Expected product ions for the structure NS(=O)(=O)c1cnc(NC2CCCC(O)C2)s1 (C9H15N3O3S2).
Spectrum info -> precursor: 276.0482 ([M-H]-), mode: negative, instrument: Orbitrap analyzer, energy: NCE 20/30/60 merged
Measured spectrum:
abundant (30-100%): m/z 61.9701 [NOS-],79.9806 [H2NO2S-],276.0476 [C9H14N3O3S2-]
less abundant (5-30%): m/z 63.9619 [O2S-],195.0591 [C9H11N2OS-],212.0618
low abundance (0-5%): m/z 212.0858,213.0697
